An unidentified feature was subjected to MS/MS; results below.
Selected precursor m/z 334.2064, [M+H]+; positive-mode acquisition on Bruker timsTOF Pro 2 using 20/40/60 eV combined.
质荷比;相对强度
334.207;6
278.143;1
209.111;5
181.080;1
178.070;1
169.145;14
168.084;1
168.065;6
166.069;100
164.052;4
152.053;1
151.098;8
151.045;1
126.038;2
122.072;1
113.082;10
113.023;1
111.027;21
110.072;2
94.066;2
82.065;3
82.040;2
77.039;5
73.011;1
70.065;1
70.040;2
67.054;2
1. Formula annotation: C17H27N5S
2. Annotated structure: CCc1nc2c(s1)C(N(C)Cc1ncnn1C(C)(C)C)CCC2
